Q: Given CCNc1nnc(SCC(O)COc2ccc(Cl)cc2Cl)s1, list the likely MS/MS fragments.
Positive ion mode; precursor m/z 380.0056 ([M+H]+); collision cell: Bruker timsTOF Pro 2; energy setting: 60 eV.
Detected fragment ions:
mass_to_charge: [88.0219,101.0389,102.0465,103.0329,110.9999,128.0283,131.0497,132.9611,137.0154,144.9613,161.9635,162.0162,165.0109,172.0545,186.0155]
ab: [98,55,90,99,48,51,94,60,38,42,46,100,54,42,58]
